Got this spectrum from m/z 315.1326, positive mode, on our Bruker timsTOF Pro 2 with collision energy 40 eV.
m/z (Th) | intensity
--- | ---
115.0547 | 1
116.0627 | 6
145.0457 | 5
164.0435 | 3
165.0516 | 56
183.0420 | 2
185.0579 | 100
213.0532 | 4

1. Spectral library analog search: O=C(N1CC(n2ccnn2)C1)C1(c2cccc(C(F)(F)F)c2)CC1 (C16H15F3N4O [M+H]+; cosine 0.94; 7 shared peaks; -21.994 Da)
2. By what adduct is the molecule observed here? [M+H]+
3. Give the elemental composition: C15H17F3N2O2
4. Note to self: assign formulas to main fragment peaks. 213.0532 C11H8F3O+, 185.0579 C10H8F3+
5. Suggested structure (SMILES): CCNC(=O)CNC(=O)C1(c2cccc(C(F)(F)F)c2)CC1
